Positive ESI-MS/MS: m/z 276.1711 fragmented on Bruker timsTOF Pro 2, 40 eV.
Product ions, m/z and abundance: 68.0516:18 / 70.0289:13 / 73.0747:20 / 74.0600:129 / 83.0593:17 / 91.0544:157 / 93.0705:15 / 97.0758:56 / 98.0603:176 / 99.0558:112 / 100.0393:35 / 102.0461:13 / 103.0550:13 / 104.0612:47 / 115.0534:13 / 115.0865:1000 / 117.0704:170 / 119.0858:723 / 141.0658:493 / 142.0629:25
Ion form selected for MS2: [M+H]+. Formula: C15H21N3O2. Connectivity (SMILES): CC(=O)NC1CN(C(=O)NCCc2ccc(C)cc2)C1.
